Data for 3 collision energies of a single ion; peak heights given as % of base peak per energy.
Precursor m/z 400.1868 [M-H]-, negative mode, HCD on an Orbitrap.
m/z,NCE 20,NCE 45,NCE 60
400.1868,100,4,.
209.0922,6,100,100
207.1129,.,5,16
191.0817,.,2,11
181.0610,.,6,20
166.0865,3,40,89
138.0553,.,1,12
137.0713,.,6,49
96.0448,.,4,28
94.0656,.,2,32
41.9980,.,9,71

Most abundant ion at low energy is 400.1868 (C21H26N3O5-); at high energy it is 209.0922 (C10H13N2O3-).
FORMULA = C21H27N3O5
NAME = ETHYL 5-(3-{[(FURAN-2-YL)METHYL]CARBAMOYL}PIPERIDINE-1-CARBONYL)-2,4-DIMETHYL-1H-PYRROLE-3-CARBOXYLATE
SMILES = CCOC(=O)c1c(C)[nH]c(C(=O)N2CCCC(C(=O)NCc3ccco3)C2)c1C
